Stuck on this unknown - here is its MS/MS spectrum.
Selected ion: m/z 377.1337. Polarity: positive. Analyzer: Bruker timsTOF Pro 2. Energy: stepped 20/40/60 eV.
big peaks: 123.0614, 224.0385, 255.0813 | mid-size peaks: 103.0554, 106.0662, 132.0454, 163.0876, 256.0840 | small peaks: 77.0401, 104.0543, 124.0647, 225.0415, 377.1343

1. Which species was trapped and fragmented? [M+H]+
2. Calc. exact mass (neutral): 376.1257
3. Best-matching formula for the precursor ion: C19H22FN2O3S+
4. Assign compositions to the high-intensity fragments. 224.0385 C10H10NO3S+, 123.0614 C8H8F+
5. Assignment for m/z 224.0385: C10H10NO3S+
6. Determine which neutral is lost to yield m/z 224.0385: C9H12FN
7. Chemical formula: C19H21FN2O3S
8. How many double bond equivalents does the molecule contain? 10
9. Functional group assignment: amide, aniline nitrogen, sulfonamide, benzene ring, aryl fluoride
10. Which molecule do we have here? 4-(1,1-dioxo-1lambda6,2-thiazolidin-2-yl)-N-[1-(4-fluorophenyl)ethyl]-N-methylbenzamide
11. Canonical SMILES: CC(c1ccc(F)cc1)N(C)C(=O)c1ccc(N2CCCS2(=O)=O)cc1
